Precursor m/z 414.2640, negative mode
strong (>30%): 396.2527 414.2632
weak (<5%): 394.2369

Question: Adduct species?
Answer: [M-H]-
Question: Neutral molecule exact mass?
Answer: 415.2723
Question: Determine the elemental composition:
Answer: C25H37NO4
Question: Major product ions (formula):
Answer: 396.2527 C25H34NO3-
Question: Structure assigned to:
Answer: salmeterol
Question: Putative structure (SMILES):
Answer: OCc1cc(C(O)CNCCCCCCOCCCCc2ccccc2)ccc1O
Question: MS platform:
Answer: Orbitrap ID-X
Question: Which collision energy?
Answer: 20% (normalized)
